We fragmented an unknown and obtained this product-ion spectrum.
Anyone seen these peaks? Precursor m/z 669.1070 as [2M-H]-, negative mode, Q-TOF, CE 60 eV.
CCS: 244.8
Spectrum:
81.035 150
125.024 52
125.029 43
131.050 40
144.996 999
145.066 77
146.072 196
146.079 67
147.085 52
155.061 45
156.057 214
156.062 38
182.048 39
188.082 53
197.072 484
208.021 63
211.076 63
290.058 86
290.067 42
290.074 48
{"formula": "C14H13N3O5S", "smiles": "CNc1ccc(C#N)cc1NS(=O)(=O)c1cc(C(=O)O)oc1C"}
